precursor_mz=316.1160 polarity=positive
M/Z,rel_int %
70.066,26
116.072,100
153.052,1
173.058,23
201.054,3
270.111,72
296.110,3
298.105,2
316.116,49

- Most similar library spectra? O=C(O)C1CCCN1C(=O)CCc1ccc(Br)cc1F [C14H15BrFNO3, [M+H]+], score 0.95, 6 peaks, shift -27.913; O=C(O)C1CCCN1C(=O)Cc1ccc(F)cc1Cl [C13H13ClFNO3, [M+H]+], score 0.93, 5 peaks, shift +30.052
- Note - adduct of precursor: [M+H]+
- What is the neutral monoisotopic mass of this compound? 315.1082
- Which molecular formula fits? C15H16F3NO3
- Any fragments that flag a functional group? 70.066 = pyrrolinium (proline/pyrrolidine immonium)
- Molecular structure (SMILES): c1cc(CCC(=O)N2CCCC2C(=O)O)ccc1C(F)(F)F
- MS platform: Bruker timsTOF Pro 2
- Which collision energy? 20 eV
- CCS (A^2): 165.8
